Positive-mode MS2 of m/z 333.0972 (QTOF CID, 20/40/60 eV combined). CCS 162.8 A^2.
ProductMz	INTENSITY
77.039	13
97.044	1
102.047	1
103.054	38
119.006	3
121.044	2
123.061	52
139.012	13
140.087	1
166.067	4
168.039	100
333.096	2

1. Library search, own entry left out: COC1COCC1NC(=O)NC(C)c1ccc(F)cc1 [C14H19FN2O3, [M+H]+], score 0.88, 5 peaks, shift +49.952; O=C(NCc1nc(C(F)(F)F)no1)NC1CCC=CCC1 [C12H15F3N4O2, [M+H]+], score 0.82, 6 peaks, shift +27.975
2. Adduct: [M+H]+
3. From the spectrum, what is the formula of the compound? C13H12F4N4O2
4. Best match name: 1-[2-(4-fluorophenyl)ethyl]-3-{[3-(trifluoromethyl)-1,2,4-oxadiazol-5-yl]methyl}urea
5. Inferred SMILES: O=C(NCCc1ccc(F)cc1)NCc1nc(C(F)(F)F)no1
